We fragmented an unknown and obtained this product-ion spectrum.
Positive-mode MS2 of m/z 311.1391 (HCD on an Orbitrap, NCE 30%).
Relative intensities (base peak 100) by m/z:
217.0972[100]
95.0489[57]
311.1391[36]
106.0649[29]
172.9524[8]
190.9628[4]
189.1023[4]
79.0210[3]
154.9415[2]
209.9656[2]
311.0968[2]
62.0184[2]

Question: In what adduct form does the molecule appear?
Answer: [M+H]+
Question: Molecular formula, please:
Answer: C18H18N2O3
Question: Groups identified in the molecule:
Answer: lactam; carbamate; benzene ring
Question: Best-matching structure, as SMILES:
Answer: O=C(Nc1ccc(N2CCCCC2=O)cc1)Oc1ccccc1
